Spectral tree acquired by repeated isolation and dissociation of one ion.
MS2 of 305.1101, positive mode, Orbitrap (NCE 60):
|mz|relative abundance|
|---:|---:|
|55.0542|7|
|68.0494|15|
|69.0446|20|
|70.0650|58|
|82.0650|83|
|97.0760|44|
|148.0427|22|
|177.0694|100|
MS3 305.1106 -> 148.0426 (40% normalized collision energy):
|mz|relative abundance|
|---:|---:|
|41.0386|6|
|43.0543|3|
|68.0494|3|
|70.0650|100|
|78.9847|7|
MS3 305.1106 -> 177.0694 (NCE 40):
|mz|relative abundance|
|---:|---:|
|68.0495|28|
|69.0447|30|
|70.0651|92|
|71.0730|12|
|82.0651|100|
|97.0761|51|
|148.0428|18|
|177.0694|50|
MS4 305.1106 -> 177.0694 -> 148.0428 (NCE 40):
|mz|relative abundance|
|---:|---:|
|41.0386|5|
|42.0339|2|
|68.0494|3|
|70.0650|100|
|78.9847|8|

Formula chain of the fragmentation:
C11H21N4O2S2+ -(C6H11N3S)-> C5H10NO2S+
C11H21N4O2S2+ -(C5H8N2S)-> C6H13N2O2S+ -(CH3N)-> C5H10NO2S+
Question: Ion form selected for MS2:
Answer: [M+H]+
Question: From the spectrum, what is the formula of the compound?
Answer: C11H20N4O2S2
Question: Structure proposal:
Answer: S(C)(=O)(=O)NC1CCN(Cc2nc(C(C)C)ns2)C1
